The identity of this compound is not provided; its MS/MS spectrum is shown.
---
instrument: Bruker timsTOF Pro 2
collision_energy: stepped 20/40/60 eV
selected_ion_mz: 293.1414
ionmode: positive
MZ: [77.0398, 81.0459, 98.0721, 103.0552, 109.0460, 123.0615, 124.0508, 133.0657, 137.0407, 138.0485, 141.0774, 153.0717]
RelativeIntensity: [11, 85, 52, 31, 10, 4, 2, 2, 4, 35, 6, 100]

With [M+H]+ as the ion type, we get M = 293.1414 - 1.0073 = 292.1341.
Within 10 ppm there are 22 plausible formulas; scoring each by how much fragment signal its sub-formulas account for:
C14H17FN4O2 +1.9 ppm, 100%
C11H18F2N4O3 -2.0 ppm, 100%
C12H22FN2O3P -3.7 ppm, 99%
The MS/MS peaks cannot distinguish C14H17FN4O2 from C11H18F2N4O3. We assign C14H17FN4O2 (+1.9 ppm error, RDBE 8).
Explaining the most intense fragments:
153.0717 C9H10FO+, loss of C5H8N4O
141.0774 C5H9N4O+, loss of C9H9FO
137.0407 C8H6FO+, loss of C6H12N4O
123.0615 C8H8F+, loss of C6H10N4O2
109.0460 C7H6F+, loss of C7H12N4O2; fluorobenzyl
98.0721 C4H8N3+, loss of C10H10FNO2
Pieces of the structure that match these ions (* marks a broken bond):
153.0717 *C(C)c1cc(F)ccc1OC
141.0774 *NC(=O)NCc1cc[nH]n1
123.0615 *c1ccc(F)cc1C(*)C
98.0721 *NCc1cc[nH]n1
ID: COc1ccc(F)cc1C(C)NC(=O)NCc1cc[nH]n1  FORMULA: C14H17FN4O2
